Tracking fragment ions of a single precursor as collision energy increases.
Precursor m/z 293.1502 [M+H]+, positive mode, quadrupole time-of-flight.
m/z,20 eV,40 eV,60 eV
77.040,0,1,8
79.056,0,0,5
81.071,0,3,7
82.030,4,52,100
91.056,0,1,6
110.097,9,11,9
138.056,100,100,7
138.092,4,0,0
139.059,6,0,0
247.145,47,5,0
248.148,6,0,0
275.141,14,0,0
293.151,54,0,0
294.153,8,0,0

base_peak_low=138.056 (C7H8NO2+); base_peak_high=82.030 (C4H4NO+)
fragments	275.141 C15H19N2O3+; 247.145 C14H19N2O2+; 138.056 C7H8NO2+; 110.097 C7H12N+; 82.030 C4H4NO+
formula	C15H20N2O4
name	(3aS,6aR)-2-(5-ethyl-3-methyl-1,2-oxazole-4-carbonyl)-octahydrocyclopenta[c]pyrrole-3a-carboxylic acid
smiles	CCc1onc(C)c1C(=O)N1CC2CCCC2(C(=O)O)C1
